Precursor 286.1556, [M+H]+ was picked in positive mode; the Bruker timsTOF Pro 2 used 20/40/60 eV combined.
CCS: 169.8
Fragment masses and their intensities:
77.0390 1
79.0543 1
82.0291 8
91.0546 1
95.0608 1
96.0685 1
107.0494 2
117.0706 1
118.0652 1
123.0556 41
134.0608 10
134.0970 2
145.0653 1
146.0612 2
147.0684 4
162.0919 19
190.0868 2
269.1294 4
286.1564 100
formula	C16H19N3O2
smiles	Cc1ccc2c(c1)OC(C)CN2C(=O)c1cn(C)nc1C
